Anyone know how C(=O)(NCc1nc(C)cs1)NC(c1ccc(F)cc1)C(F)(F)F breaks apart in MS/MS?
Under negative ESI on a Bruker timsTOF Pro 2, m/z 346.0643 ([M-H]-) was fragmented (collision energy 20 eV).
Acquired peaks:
| m/z | rel. int. | ion |
|---|---|---|
| 98.007 | 17 | C4H4NS- |
| 120.025 | 14 | C7H3FN- |
| 152.032 | 67 | C8H4F2N- |
| 153.013 | 100 | C6H5N2OS- |
| 172.038 | 38 | C8H5F3N- |
| 174.023 | 6 |  |
| 194.030 | 46 | C9H4F2N2O- |
| 198.018 | 6 | C9H3F3NO- |
| 276.062 | 8 | C13H11FN3OS- |
| 306.052 | 6 | C14H10F2N3OS- |
| 326.059 | 28 | C14H11F3N3OS- |
| 346.064 | 12 | C14H12F4N3OS- |
